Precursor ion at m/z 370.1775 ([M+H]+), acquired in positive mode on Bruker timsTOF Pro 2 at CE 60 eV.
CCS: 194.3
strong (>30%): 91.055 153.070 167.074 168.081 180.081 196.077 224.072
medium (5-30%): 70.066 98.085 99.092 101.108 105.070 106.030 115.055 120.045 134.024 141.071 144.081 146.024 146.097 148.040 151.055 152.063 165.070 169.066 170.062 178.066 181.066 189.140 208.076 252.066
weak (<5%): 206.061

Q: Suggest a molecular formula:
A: C20H23N3O4
Q: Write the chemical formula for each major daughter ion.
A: 196.077 C13H10NO+, 168.081 C12H10N+, 91.055 C7H7+
Q: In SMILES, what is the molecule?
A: CN1CCN(C(C(=O)Nc2ccc(O)c(C(=O)O)c2)c2ccccc2)CC1
Q: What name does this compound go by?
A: 2-hydroxy-5-[2-(4-methylpiperazin-1-yl)-2-phenylacetamido]benzoic acid
